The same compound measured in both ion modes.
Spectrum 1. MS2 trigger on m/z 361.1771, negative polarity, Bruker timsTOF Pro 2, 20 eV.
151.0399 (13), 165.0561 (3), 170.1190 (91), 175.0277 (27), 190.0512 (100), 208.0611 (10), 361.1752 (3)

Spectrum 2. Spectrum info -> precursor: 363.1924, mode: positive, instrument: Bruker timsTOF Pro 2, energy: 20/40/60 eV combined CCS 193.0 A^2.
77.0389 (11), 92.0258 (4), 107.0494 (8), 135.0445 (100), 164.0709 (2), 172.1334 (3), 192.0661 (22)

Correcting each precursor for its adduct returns 362.1844 from 361.1771 as [M-H]-; 362.1851 from 363.1924 as [M+H]+.
Formula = C19H26N2O5
Fragments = from the [M-H]- precursor, 208.0611 C10H10NO4-, 190.0512 C10H8NO3-, 175.0277 C9H5NO3-, 170.1190 C9H16NO2-, 151.0399 C8H7O3-
Smiles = COc1ccc(C(=O)NCC(=O)OCC(=O)NC2CCCCC2C)cc1
